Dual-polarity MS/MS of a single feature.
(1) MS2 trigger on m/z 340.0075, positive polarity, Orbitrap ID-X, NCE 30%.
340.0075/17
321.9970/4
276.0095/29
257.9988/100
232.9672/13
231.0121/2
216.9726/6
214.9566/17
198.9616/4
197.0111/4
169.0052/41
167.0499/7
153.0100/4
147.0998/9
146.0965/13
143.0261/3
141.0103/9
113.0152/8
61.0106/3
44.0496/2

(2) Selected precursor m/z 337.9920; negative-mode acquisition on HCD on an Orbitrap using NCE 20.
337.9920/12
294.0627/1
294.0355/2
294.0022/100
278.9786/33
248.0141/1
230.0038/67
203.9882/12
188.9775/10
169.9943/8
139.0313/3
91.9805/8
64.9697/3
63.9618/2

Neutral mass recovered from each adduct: 339.0002 from 340.0075 as [M+H]+, 338.9993 from 337.9920 as [M-H]-.
- Identify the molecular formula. C11H14ClNO5S2
- Major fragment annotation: from the [M-H]- precursor, 294.0022 C10H13ClNO3S2-, 278.9786 C9H10ClNO3S2-, 230.0038 C9H9ClNO2S-, 203.9882 C7H7ClNO2S-, 188.9775 C7H6ClO2S-
- Please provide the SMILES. c1(Cl)cc(C(=O)O)c(C)c(S(=O)(=O)NCC[S+](C)[O-])c1
